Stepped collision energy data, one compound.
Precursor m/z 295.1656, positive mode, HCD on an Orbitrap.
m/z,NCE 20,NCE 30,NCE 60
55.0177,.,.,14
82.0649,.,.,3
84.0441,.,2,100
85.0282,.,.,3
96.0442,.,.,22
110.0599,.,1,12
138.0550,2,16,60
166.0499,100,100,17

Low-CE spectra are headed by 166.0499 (C8H8NO3+); high-CE spectra are headed by 84.0441 (C4H6NO+).
Which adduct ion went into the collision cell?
[M+H]+
Annotate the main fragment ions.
166.0499 C8H8NO3+, 138.0550 C7H8NO2+, 110.0599 C6H8NO+, 96.0442 C5H6NO+, 84.0441 C4H6NO+, 55.0177 C3H3O+
Proposed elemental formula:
C15H22N2O4
Identity:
N-(4-ethyloxan-4-yl)-2-(4-hydroxy-6-methyl-2-oxo-1,2-dihydropyridin-1-yl)acetamide
Structural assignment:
O=c1cc(O)cc(C)n1CC(=O)NC1(CC)CCOCC1
